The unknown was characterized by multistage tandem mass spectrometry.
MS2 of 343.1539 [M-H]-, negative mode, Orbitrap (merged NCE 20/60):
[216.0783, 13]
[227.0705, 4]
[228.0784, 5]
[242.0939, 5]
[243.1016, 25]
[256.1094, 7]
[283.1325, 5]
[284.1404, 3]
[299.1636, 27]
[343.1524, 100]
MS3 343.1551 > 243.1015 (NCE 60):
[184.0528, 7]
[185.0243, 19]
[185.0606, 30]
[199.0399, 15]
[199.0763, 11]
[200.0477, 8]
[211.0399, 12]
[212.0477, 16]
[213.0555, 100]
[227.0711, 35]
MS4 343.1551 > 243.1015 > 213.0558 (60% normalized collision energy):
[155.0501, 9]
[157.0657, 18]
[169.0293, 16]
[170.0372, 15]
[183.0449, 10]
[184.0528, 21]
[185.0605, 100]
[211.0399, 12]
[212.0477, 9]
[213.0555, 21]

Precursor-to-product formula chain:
C20H23O5- -(C5H8O2)-> C15H15O3- -(C2H6)-> C13H9O3-
What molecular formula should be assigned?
C20H24O5
What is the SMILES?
CC(C)c1cc2c(c(O)c1O)C13CCCC(C)(C)C1C(OC3=O)C2=O
What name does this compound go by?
Galdosol
Source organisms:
Salvia canariensis, Salvia officinalis and others
